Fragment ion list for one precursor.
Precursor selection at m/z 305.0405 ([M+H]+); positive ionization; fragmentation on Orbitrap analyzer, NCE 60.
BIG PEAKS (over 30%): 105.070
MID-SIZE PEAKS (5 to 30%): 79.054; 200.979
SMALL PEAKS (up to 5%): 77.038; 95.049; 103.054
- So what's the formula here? C14H12N2O2S2
- Enter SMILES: Cc1ccc(CSc2nc3[nH]c(O)cc(=O)c3s2)cc1
